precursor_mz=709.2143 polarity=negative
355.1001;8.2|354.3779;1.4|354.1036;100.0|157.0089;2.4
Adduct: [2M-H]-
Neutral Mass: 355.1103
Formula: C17H17N5O2S
Smiles: O=S(=O)(NC1CCc2nnc(-c3ccccc3)n2C1)c1cccnc1
Name: N-{3-phenyl-5H,6H,7H,8H-[1,2,4]triazolo[4,3-a]pyridin-6-yl}pyridine-3-sulfonamide
Instrument: Bruker timsTOF Pro 2
Collision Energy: stepped 20/40/60 eV
Ccs: 249.5
